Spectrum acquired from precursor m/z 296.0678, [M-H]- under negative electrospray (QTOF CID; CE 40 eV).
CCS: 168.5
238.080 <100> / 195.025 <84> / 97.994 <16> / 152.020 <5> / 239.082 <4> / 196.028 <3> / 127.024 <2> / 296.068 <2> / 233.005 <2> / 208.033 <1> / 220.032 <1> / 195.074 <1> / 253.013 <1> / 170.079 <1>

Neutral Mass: 297.0747
Formula: C13H13F2N3OS
Precursor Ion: C13H12F2N3OS-
Fragments: 97.994 C3H2N2S-
Smiles: CCCNc1c(F)cc(C(=O)Nc2nccs2)cc1F
